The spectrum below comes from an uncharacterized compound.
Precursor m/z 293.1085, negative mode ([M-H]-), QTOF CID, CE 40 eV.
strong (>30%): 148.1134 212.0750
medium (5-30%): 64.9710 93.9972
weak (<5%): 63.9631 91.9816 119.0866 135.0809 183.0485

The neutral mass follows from [M-H]- as 293.1085 + 1.0073 = 294.1158 Da.
10 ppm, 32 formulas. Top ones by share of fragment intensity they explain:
C10H19FN4O3S -1.4 ppm, 100%
C13H18N4O2S +2.5 ppm, 100%
C11H23N2O3PS -3.1 ppm, 100%
C12H23ClN2O2S -3.7 ppm, 100%
C10H22N4O2S2 -9.0 ppm, 100%
Fragment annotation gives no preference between C13H18N4O2S and C10H22N4O2S2; C13H18N4O2S is the formula (+2.5 ppm, RDBE 7).
Fragment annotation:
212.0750 C10H14NO2S-, loss of C3H3N3
183.0485 C9H11O2S-, loss of C4H6N4
119.0866 C9H11-, loss of C4H6N4O2S
93.9972 CH4NO2S-, loss of C12H13N3
64.9710 HO2S-, loss of C13H16N4
Pretty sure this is N-methyl-3-(propan-2-yl)-N-[(4H-1,2,4-triazol-3-yl)methyl]benzene-1-sulfonamide, C13H18N4O2S, SMILES CC(C)c1cccc(S(=O)(=O)N(C)Cc2nnc[nH]2)c1.
